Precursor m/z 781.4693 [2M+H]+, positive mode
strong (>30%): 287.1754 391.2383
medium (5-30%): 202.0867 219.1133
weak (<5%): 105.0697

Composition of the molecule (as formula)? C25H30N2O2. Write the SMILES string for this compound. CC(c1ccccc1)N(C(=O)c1ccc(CN2CCCC2=O)cc1)C1CCCC1. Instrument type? Bruker timsTOF Pro 2. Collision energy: stepped 20/40/60 eV. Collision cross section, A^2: 284.9.
